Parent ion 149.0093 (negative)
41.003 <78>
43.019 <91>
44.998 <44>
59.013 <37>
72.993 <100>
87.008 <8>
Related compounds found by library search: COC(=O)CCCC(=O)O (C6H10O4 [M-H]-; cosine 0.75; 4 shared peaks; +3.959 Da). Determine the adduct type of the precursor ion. [M-H]-. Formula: C4H6O6. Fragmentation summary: 72.993 C2HO3-, 59.013 C2H3O2-, 44.998 CHO2-, 43.019 C2H3O-, 41.003 C2HO-. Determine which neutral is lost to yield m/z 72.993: C2H4O3. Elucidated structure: O=C(O)C(O)C(O)C(=O)O. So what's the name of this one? Tartaric acid. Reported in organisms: Punica granatum, Vitis vinifera, among others. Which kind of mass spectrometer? Orbitrap ID-X. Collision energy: 60% (normalized).
